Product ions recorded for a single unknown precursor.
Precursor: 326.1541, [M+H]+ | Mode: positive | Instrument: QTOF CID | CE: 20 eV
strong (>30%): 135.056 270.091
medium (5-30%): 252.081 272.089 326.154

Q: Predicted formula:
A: C15H23N3O3S
Q: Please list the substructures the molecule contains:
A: amide; pyrazole
Q: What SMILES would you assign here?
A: CC(C)(C)n1nc(C2CC2)cc1C(=O)NC1CCS(=O)(=O)C1
